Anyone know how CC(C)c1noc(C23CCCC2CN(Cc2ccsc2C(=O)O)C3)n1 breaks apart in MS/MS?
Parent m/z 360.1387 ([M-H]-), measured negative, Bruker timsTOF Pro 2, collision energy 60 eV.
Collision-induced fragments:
picco 82.9951: 0.688 / picco 90.0322: 0.138 / picco 120.0818: 0.217 / picco 121.0400: 0.151 / picco 123.0135: 0.617 / picco 135.0559: 1.000 / picco 137.0726: 0.776 / picco 150.0396: 0.176 / picco 150.0818: 0.150 / picco 176.0808: 0.666 / picco 176.0868: 0.178 / picco 274.1013: 0.754
CCS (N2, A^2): 216.7
